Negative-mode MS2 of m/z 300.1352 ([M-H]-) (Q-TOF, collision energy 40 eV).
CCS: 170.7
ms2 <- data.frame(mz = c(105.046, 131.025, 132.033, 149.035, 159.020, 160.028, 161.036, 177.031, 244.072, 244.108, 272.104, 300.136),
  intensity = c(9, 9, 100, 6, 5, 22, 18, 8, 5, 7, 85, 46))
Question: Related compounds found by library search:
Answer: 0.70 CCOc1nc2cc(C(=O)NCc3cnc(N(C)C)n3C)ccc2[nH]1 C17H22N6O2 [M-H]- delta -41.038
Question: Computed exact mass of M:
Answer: 301.1426
Question: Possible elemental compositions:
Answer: C16H19N3O3 (-0.5 ppm), C13H23ClF3NO (+1.5 ppm), C9H24FN5OS2 (+6.1 ppm), C9H24N3O6P (+7.3 ppm); 31 CHNOPSFCl formulas within 10 ppm
Question: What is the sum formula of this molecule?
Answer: C16H19N3O3
Question: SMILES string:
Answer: O=C(c1cc(-c2ccoc2)n[nH]1)N1CCOCC1C1CCC1
Question: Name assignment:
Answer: 3-cyclobutyl-4-[3-(furan-3-yl)-1H-pyrazole-5-carbonyl]morpholine
